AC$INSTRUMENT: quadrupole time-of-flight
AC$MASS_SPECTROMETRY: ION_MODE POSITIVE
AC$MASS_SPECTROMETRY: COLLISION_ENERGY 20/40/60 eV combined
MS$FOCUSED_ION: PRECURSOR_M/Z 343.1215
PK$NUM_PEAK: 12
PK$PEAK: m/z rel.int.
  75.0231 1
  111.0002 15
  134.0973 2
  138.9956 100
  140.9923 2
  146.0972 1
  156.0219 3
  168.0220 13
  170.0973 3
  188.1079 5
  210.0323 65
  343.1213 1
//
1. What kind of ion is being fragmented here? [M+H]+
2. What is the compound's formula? C19H19ClN2O2
3. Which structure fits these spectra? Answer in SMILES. O=C(CCNC(=O)c1ccccc1Cl)Nc1ccc2c(c1)CCC2
